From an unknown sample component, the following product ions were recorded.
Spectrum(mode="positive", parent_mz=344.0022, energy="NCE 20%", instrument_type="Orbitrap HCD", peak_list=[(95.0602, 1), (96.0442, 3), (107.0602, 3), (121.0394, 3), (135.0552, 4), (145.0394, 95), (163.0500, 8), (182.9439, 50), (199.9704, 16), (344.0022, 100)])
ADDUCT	[M+H]+
FORMULA	C15H10BrN3O2
SMILES	N(C(=O)c1ccccc1Br)c1cc(-c2ccccn2)no1
NAME	2-BROMO-N-[3-(PYRIDIN-2-YL)-1,2-OXAZOL-5-YL]BENZAMIDE
